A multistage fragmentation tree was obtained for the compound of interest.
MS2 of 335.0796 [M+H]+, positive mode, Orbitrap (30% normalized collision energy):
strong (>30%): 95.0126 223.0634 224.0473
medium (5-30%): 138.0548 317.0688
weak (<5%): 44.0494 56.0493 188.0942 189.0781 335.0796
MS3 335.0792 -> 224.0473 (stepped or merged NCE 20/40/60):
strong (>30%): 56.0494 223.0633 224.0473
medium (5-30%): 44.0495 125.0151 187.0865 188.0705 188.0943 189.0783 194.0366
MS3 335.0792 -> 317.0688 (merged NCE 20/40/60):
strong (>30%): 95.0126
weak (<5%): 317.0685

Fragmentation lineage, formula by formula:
C16H16ClN2O4+ -(C5H5NO2)-> C11H11ClNO2+
C16H16ClN2O4+ -(H2O)-> C16H14ClN2O3+
{"formula": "C16H15ClN2O4", "smiles": "O=C(NCCN1Cc2cc(Cl)ccc2OCC1=O)c1ccoc1"}
